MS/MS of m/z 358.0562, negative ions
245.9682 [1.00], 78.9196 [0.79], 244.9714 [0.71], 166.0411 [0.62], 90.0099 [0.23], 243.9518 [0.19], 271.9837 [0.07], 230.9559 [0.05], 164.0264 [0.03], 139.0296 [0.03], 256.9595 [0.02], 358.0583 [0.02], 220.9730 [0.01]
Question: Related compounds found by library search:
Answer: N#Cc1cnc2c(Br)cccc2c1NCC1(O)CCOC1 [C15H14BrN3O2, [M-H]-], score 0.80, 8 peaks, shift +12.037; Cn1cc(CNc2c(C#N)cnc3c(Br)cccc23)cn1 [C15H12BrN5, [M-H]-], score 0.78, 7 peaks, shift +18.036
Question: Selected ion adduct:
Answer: [M-H]-
Question: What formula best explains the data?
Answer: C17H18BrN3O
Question: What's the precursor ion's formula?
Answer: C17H17BrN3O-
Question: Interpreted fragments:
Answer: 271.9837 C12H7BrN3-; 245.9682 C10H5BrN3-; 244.9714 C11H6BrN2-; 243.9518 C10H3BrN3-; 230.9559 C10H4BrN2-; 166.0411 C10H4N3-; 164.0264 C10H2N3-; 78.9196 Br-
Question: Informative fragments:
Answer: 78.9196 = bromide
Question: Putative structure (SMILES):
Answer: CC1(C)CC(Nc2c(C#N)cnc3c(Br)cccc23)CCO1
Question: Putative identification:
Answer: 8-bromo-4-[(2,2-dimethyloxan-4-yl)amino]quinoline-3-carbonitrile
Question: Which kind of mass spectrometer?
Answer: Bruker timsTOF Pro 2
Question: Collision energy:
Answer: 60 eV
Question: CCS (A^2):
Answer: 176.8
